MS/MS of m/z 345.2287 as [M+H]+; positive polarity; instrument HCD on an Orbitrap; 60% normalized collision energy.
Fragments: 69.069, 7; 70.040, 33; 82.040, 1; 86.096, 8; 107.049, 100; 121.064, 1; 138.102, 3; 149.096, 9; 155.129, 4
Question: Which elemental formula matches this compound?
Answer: C19H28N4O2
Question: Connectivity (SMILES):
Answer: CCCOc1ccc(CCC(=O)NC(Cn2nccn2)C(C)C)cc1
